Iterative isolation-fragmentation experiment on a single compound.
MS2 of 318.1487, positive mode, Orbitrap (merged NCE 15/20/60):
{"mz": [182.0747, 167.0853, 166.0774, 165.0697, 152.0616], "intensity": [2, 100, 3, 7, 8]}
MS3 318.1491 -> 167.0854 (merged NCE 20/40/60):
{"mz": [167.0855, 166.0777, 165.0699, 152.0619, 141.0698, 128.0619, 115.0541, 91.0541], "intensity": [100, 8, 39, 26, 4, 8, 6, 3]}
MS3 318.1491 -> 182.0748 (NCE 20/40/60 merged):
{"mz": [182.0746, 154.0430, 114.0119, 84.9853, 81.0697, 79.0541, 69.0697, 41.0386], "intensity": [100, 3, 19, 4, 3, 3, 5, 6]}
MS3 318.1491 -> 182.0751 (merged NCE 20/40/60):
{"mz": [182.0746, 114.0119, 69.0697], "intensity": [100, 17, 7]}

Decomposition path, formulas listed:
C21H20NO2+ -(C8H9NO2)-> C13H11+
Adduct: [M+H]+
Formula: C21H19NO2
Smiles: O=C(O)c1ccc(CNCc2ccc(-c3ccccc3)cc2)cc1
